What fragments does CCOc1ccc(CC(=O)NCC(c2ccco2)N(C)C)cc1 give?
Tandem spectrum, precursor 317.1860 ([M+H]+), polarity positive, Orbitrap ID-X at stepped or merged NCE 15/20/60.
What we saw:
strong (>30%): 107.049 110.060 272.128
medium (5-30%): 67.054 82.065 135.080 317.187
weak (<5%): 83.049 193.108
